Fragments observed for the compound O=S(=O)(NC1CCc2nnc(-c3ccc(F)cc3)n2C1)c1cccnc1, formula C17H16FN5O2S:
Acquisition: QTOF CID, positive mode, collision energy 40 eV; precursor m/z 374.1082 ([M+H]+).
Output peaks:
S (above 30% of base peak) at m/z 374.1086 [C17H17FN5O2S+] / 216.0936 [C12H11FN3+] / 190.0780 [C10H9FN3+] / 177.0702.
M (5-30%) at m/z 232.1109 / 231.1043 [C12H12FN4+] / 214.0775 [C12H9FN3+] / 204.0923 / 159.0230 / 141.9952 [C5H4NO2S+] / 122.0401 / 78.0340 [C5H4N+].
Collision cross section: 184.0
